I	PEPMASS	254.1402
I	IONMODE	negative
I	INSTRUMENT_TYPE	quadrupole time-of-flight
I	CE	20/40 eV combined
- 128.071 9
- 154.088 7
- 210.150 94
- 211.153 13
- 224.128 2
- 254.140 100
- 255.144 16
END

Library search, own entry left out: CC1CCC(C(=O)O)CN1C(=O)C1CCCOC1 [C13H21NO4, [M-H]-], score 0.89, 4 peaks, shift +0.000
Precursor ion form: [M-H]-
Which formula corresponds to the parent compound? C13H21NO4
Count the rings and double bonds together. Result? 4
Structural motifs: carboxylic acid, amide, pyrrolidine
Putative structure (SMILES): CC1CN(C(=O)C2OCCC2C)CC1(C)C(=O)O
